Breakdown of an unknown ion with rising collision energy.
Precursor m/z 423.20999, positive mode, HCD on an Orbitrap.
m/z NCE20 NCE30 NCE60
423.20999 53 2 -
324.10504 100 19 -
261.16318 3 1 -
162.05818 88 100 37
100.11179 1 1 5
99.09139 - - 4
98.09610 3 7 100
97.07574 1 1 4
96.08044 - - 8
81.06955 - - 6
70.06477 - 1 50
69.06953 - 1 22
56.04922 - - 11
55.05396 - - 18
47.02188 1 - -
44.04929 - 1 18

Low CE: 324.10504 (C11H22N3O4S2+) most intense. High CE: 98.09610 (C6H12N+) most intense.
Q: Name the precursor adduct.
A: [M+H]+
Q: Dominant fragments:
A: 324.10504 C11H22N3O4S2+, 162.05818 C6H12NO2S+, 98.09610 C6H12N+, 70.06477 C4H8N+, 69.06953 C5H9+, 56.04922 C3H6N+, 55.05396 C4H7+, 44.04929 C2H6N+
Q: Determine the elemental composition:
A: C17H34N4O4S2
Q: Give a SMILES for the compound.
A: O=S(=O)(N1CCCCCC1)N1CCCN(S(=O)(=O)N2CCCCCC2)CC1
